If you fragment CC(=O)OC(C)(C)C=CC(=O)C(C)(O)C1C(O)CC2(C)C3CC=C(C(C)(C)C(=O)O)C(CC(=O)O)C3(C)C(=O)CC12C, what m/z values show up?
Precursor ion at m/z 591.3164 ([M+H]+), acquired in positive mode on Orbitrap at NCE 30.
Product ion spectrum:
95.049   0.37 C6H7O+; 97.065   0.15 C6H9O+; 111.080   0.13 C7H11O+; 161.096   0.24 C11H13O+; 175.112   0.19 C12H15O+; 203.107   1.00 C13H15O2+; 311.202   0.19 C21H27O2+; 431.260   0.23
